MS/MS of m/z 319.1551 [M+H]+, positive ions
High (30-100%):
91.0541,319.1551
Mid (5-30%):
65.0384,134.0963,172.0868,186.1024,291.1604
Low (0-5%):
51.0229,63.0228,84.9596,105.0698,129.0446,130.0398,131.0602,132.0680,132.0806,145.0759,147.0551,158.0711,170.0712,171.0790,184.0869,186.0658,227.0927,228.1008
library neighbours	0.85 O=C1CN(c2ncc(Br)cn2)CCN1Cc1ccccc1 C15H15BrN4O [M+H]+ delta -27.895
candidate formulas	C13H25F3O3S (+0.5 ppm), C19H18N4O (-0.7 ppm), C11H22N6O3S (+1.3 ppm); 21 CHNOPSFCl formulas within 5 ppm
formula	C19H18N4O
smiles	O=C1CN(c2cnc3ccccc3n2)CCN1Cc1ccccc1
instrument	Orbitrap ID-X, MSn scans merged into one pseudo-MS2
collision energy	merged NCE 20/30/40/60
